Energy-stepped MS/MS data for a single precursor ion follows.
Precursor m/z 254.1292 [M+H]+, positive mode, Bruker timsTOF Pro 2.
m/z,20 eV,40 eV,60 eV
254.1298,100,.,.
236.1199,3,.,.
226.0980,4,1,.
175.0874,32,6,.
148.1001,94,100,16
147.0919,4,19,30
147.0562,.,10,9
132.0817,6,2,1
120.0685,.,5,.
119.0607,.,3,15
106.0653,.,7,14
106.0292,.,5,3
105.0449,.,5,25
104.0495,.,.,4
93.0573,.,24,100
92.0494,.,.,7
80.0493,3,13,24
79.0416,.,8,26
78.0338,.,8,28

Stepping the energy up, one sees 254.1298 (C15H16N3O+) lose its lead to 93.0573 (C6H7N+).
Fragments: 175.0874 C10H11N2O+, 148.1001 C9H12N2+, 147.0919 C9H11N2+, 147.0562 C8H7N2O+, 119.0607 C7H7N2+, 106.0653 C7H8N+, 105.0449 C6H5N2+, 93.0573 C6H7N+
Formula: C15H15N3O
Name: 4-[1-(pyridine-2-carbonyl)pyrrolidin-2-yl]pyridine
Smiles: O=C(c1ccccn1)N1CCCC1c1ccncc1
